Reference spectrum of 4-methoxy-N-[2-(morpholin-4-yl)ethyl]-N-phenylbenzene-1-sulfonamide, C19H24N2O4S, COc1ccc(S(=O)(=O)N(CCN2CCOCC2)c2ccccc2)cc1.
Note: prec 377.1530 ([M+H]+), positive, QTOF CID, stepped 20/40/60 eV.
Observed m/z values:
100.0766 (71, C5H10NO+), 114.0923 (22, C6H12NO+), 155.0170 (3, C7H7O2S+), 171.0118 (2, C7H7O3S+), 206.1424 (3, C12H18N2O+), 290.0855 (4, C15H16NO3S+), 377.1537 (100, C19H25N2O4S+)
Ion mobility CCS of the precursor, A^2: 184.6
